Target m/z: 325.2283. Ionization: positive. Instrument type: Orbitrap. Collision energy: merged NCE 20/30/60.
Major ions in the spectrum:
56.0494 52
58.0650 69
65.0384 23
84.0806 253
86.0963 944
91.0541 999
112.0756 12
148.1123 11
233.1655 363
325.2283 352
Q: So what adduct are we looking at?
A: [M]+
Q: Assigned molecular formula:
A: C21H29N2O+
Q: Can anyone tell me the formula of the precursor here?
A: C21H29N2O+
Q: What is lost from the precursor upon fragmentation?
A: C7H8 (toluene) to 233.1655
Q: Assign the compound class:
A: Organic acids and derivatives > Carboxylic acids and derivatives > Amino acids, peptides, and analogues
Q: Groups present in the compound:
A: amide, quaternary ammonium, benzene ring
Q: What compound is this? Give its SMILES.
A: CC[N+](CC)(CC(=O)Nc1c(C)cccc1C)Cc1ccccc1
Q: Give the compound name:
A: Denatonium
